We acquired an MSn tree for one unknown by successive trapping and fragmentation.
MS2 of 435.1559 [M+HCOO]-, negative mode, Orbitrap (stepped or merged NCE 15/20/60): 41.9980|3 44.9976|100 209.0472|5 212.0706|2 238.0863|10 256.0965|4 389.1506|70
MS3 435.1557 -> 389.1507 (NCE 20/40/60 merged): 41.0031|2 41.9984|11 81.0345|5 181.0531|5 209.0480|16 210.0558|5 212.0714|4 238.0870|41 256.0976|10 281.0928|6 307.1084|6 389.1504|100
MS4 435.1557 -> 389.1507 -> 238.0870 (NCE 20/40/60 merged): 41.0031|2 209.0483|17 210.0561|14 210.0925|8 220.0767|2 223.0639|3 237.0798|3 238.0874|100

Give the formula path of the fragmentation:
C24H23N2O6- -(CH2O2)-> C23H21N2O4- -(C8H9NO2)-> C15H12NO2-
1. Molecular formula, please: C23H22N2O4
2. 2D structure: CCN1C(=O)c2ccccc2Oc2ccc(C(=O)NC(C)Cc3ccco3)cc21
3. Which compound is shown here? 10-ETHYL-N-[1-(2-FURYL)-2-PROPANYL]-11-OXO-10,11-DIHYDRODIBENZO[B,F][1,4]OXAZEPINE-8-CARBOXAMIDE
